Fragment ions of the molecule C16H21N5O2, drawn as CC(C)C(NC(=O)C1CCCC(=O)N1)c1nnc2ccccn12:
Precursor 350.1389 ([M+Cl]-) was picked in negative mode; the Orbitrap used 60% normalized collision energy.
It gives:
strong (>30%): 134.0592 149.0826 [C7H9N4-]
medium (5-30%): 41.9980 [CNO-] 65.0139 [C3HN2-] 118.0405 [C6H4N3-] 120.0561 [C6H6N3-]
weak (<5%): 79.0299 [C4H3N2-]
